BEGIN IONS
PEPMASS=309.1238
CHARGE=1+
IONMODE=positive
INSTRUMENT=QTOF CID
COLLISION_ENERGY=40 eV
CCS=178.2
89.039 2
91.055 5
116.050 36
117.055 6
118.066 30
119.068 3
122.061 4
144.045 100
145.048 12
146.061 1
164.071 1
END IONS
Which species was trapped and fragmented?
[M+H]+
Give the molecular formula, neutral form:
C18H16N2O3
Report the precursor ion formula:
C18H17N2O3+
Inferred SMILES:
O=C(O)CCc1ccc(NC(=O)c2ccc3cc[nH]c3c2)cc1
Putative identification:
3-[4-(1H-indole-6-amido)phenyl]propanoic acid
